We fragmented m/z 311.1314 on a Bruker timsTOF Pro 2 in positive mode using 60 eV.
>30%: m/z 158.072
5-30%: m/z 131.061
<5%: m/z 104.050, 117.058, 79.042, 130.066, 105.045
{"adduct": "[M+H]+", "formula": "C17H15FN4O", "smiles": "Cc1ccc(NC(=O)Cn2nccc2-c2ccncc2)cc1F"}
